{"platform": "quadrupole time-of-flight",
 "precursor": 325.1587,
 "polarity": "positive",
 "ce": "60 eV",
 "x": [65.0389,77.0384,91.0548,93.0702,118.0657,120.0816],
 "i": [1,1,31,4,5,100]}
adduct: [M+H]+
formula: C16H24N2O3S
smiles: c1cccc(N(CC(=O)N(C)C2CCCC2)S(C)(=O)=O)c1C
name: N-cyclopentyl-N-methyl-2-[N-(2-methylphenyl)methanesulfonamido]acetamide
